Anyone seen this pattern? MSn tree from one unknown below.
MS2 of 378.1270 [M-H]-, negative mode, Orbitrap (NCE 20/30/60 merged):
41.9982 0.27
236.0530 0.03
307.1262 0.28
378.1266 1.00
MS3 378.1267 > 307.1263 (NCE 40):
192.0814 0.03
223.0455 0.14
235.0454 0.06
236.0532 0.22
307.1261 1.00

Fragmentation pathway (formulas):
C21H20N3O2S- -(C2HNO2)-> C19H19N2S-
Question: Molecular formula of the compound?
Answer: C21H21N3O2S
Question: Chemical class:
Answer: Piperidines / Phenylpiperidines
Question: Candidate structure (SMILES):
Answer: NC1CCCN(c2c(C=C3SC(=O)NC3=O)cccc2-c2ccccc2)C1
